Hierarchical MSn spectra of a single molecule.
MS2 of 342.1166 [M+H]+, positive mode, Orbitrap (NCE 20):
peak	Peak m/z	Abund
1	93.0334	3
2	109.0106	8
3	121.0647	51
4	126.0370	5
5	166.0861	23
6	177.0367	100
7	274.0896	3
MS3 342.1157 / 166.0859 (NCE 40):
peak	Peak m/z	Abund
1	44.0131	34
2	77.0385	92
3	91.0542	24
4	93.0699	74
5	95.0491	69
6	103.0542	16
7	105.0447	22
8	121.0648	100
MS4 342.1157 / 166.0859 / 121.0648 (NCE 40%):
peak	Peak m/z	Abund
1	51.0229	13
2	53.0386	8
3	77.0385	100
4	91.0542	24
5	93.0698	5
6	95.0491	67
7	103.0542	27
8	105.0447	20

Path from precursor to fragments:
C19H20NO3S+, minus C10H8OS gives C9H12NO2+, minus CH3NO gives C8H9O+
Formula	C19H19NO3S
Smiles	CC(Oc1ccccc1)C(=O)NCC(c1ccsc1)c1ccco1
